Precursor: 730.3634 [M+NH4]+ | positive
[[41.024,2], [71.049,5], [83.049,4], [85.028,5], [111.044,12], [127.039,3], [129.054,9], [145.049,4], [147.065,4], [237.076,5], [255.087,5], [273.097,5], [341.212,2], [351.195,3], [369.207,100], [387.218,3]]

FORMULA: C35H52O15
PRECURSOR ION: C35H56NO15+
CLASS: Lipids and lipid-like molecules > Steroids and steroid derivatives > Steroid lactones
SMILES: C1CC2C(CCC3CC(OC4OC(C)C(OC5OC(CO)C(O)C(O)C5O)C(O)C4O)CCC32C=O)C2(O)CC(O)C(C3=CC(=O)OC3)C12C
NAME: 3-{[6-Deoxy-4-O-(beta-D-glucopyranosyl)-alpha-L-mannopyranosyl]oxy}-14,16-dihydroxy-19-oxocard-20(22)-enolide
INSTRUMENT: Orbitrap ID-X
COLLISION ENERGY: merged NCE 15/20
